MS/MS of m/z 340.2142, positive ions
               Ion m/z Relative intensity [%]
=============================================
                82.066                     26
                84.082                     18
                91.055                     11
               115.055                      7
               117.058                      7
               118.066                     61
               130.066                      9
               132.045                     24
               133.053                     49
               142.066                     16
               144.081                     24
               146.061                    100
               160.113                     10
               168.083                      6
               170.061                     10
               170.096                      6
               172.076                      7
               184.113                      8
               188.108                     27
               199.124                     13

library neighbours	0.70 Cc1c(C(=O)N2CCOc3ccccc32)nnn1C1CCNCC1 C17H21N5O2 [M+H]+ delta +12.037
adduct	[M+H]+
formula	C19H25N5O
rdbe	10
smiles	Cc1c(C(=O)N2CC(C)Cc3ccccc32)nnn1C1CCNCC1
instrument	Bruker timsTOF Pro 2
collision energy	60 eV
ccs	191.2
